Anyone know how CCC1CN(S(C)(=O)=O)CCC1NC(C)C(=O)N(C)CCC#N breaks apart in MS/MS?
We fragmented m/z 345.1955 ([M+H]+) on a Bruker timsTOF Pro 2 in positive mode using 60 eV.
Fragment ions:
Weak:
67.055 [C5H7+]; 78.985 [CH3O2S+]; 108.012 [C2H6NO2S+]
Medium:
68.050 [C4H6N+]; 70.065 [C4H8N+]; 83.073 [C5H9N+]; 83.086 [C6H11+]; 95.086 [C7H11+]; 96.081 [C6H10N+]; 110.097 [C7H12N+]; 122.027 [C3H8NO2S+]; 148.042 [C5H10NO2S+]; 162.059 [C6H12NO2S+]
Strong:
82.065 [C5H8N+]; 84.081 [C5H10N+]; 112.112 [C7H14N+]
CCS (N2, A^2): 176.7
